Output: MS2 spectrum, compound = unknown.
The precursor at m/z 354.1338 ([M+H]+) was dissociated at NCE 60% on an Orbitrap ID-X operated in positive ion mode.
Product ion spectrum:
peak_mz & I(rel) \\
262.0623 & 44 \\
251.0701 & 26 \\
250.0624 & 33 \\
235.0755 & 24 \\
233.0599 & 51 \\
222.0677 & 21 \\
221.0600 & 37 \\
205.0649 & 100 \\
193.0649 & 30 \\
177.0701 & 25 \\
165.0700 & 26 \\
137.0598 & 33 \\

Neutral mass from [M+H]+: 354.1338 - 1.0073 = 353.1265 Da.
Within 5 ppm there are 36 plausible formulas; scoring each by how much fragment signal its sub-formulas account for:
C20H19NO5 +0.6 ppm, 100%
C13H19N7O3S -1.4 ppm, 100%
C10H17F2N7O5 +1.7 ppm, 95%
C12H23N3O7S +2.4 ppm, 100%
C13H16FN7O4 +4.9 ppm, 100%
Fragment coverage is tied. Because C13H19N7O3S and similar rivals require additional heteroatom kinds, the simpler C20H19NO5 is chosen (+0.6 ppm; RDBE 12).
Fragment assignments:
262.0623 C17H10O3+, loss of C3H10NO2
251.0701 C16H11O3+, loss of C4H9NO2
250.0624 C16H10O3+, loss of C4H10NO2
235.0755 C16H11O2+, loss of C4H9NO3
233.0599 C16H9O2+, loss of C4H11NO3
222.0677 C15H10O2+, loss of C5H10NO3
221.0600 C15H9O2+, loss of C5H11NO3
205.0649 C15H9O+, loss of C5H11NO4
137.0598 C8H9O2+, loss of C12H11NO3
Pathway/superclass/class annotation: Alkaloids; Tyrosine alkaloids; Aporphine alkaloids
Organisms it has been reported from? Fumaria parviflora, Fumaria vaillantii, Fumaria densiflora, among others
Everything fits Parfumine, C20H19NO5, SMILES C1(=O)c2c(ccc3c2OCO3)CC12c1cc(O)c(OC)cc1CCN2C.
